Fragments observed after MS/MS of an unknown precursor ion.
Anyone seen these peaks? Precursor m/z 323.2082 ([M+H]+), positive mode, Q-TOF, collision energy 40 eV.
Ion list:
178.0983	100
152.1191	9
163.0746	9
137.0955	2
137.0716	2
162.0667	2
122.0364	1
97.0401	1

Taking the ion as [M+H]+, the neutral mass is 323.2082 - 1.0073 = 322.2009 Da.
Mass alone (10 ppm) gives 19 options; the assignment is C16H26N4O3, error +1.3 ppm, RDBE 6.
Top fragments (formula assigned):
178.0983 C9H12N3O+, loss of C7H15NO2
152.1191 C8H14N3+, loss of C8H13NO3
Which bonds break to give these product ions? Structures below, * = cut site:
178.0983 *C(=O)Nc1cnc(C(C)(C)C)nc1
152.1191 *Nc1cnc(C(C)(C)C)nc1
What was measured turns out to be CC(C)(C)c1ncc(NC(=O)NCC2(CCO)CCOC2)cn1, i.e. C16H26N4O3.
